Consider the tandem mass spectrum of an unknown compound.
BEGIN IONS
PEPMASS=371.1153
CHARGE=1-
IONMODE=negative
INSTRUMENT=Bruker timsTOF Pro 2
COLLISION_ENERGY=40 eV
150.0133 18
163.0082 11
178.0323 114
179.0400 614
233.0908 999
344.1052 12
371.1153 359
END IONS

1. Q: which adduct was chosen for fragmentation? [M-H]-
2. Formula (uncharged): C16H19F3N4OS
3. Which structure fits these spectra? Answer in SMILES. Cn1cc(-c2csc(NC(=O)CC3CCC(C(F)(F)F)CC3)n2)cn1
